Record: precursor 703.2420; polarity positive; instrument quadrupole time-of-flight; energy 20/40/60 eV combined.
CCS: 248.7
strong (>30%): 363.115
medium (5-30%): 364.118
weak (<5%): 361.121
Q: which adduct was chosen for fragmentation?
[2M+Na]+
Anyone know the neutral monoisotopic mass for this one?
340.1257
Formula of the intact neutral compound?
C16H21FN2O3S
